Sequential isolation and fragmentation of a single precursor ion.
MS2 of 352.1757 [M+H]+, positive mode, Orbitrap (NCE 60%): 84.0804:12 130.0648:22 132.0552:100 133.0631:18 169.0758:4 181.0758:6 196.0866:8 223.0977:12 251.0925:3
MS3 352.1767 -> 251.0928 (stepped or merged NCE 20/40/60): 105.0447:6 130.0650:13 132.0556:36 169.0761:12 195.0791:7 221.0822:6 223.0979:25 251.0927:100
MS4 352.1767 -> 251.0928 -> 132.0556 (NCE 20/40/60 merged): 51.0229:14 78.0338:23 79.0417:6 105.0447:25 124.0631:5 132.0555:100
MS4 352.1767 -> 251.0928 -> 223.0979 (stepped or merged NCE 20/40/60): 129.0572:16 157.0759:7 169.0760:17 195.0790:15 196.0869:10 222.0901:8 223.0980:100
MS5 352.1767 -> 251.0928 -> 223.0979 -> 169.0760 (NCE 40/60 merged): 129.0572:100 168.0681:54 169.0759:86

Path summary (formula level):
C19H22N5O2+ -(C5H11NO)-> C14H11N4O+ -(C7H5NO)-> C7H6N3+
C19H22N5O2+ -(C5H11NO)-> C14H11N4O+ -(CO)-> C13H11N4+ -(C2H2N2)-> C11H9N2+
Give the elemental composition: C19H21N5O2. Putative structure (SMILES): O=C(c1cccc(NCc2cnc3ccnn3c2)c1)N1CCCC(O)C1.
